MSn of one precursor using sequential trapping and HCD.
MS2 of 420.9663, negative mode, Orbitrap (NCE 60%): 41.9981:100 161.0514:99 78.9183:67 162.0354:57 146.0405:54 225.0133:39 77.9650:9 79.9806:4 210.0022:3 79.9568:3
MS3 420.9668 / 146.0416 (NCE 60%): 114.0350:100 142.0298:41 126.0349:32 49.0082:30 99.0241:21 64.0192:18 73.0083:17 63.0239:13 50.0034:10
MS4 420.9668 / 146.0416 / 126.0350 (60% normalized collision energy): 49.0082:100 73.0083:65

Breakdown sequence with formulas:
C17H11BrFN2O3S-, minus C8H6BrNO3S gives C9H5FN-, minus FH gives C9H4N-
ADDUCT	[M-H]-
FORMULA	C17H12BrFN2O3S
SMILES	O=C(Cc1ccc(Br)cc1)NS(=O)(=O)c1ccc(F)c2ncccc12
